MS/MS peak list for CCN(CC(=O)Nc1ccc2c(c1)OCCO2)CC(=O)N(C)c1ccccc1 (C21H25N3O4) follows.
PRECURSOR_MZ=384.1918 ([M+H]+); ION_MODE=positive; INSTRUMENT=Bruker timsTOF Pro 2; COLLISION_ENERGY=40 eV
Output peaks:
120.0813: 81 | 148.0767: 3 | 164.0712: 100 | 205.1344: 30 | 249.1242: 11
Ion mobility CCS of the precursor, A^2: 196.9
